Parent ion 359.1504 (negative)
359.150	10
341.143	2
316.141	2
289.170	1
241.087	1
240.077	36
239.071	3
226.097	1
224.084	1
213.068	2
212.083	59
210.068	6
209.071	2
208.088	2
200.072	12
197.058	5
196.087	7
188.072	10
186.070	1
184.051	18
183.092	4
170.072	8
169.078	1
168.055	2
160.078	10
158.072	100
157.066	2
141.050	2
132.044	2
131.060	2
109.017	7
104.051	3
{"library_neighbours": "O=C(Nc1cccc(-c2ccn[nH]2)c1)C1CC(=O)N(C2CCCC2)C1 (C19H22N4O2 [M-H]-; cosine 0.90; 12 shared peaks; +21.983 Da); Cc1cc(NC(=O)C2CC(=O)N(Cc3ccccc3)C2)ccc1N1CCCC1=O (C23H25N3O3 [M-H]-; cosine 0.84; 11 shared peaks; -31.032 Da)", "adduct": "[M-H]-", "neutral_mass": "360.1586", "formula": "C21H20N4O2", "smiles": "O=C(Nc1cccc(-c2ncc[nH]2)c1)C1CC(=O)N(Cc2ccccc2)C1", "name": "1-benzyl-N-[3-(1H-imidazol-2-yl)phenyl]-5-oxopyrrolidine-3-carboxamide", "instrument": "Bruker timsTOF Pro 2", "collision_energy": "40 eV", "ccs": "202.1"}
